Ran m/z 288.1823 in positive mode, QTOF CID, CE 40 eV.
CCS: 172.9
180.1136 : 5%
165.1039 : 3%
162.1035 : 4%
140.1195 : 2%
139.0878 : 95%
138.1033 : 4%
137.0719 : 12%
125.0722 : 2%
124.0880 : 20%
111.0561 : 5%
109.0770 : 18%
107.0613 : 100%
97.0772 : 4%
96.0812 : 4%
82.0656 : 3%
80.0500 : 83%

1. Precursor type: [M+H]+
2. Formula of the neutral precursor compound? C15H21N5O
3. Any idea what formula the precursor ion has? C15H22N5O+
4. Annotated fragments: 139.0878 C7H11N2O+, 137.0719 C7H9N2O+, 124.0880 C6H10N3+, 109.0770 C6H9N2+, 107.0613 C6H7N2+
5. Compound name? 2-methyl-5-{[(2S,3S)-2-methyl-3-(5-methyl-1,3,4-oxadiazol-2-yl)piperidin-1-yl]methyl}pyrimidine
6. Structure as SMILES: Cc1ncc(CN2CCCC(c3nnc(C)o3)C2C)cn1
